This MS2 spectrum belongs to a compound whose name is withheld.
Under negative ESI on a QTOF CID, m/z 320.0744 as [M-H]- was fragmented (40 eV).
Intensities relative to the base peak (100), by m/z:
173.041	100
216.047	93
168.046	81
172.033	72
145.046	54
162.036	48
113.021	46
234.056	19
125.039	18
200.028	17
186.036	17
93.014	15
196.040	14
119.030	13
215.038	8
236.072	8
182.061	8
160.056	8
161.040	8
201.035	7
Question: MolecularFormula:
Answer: C16H13F2NO4
Question: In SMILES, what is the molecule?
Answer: O=C(O)c1coc(C(=O)N(Cc2c(F)cccc2F)C2CC2)c1
